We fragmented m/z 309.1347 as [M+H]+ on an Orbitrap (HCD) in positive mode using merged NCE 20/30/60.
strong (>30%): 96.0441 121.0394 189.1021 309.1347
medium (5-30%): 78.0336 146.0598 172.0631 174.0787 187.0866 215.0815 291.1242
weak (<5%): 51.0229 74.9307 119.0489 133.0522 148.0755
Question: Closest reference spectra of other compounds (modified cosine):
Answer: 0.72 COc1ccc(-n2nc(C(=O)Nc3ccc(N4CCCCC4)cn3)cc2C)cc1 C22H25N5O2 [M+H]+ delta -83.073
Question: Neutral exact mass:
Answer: 308.1273
Question: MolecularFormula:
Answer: C17H16N4O2
Question: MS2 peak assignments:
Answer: 291.1242 C17H15N4O+; 215.0815 C12H11N2O2+; 189.1021 C11H13N2O+; 187.0866 C11H11N2O+; 174.0787 C10H10N2O+; 172.0631 C10H8N2O+; 121.0394 C6H5N2O+; 78.0336 C5H4N+
Question: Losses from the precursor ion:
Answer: H2O (water) to 291.1242
Question: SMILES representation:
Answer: COc1ccc(-c2cc(C(=O)Nc3ccccn3)n(C)n2)cc1
Question: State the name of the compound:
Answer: EiM08-38451
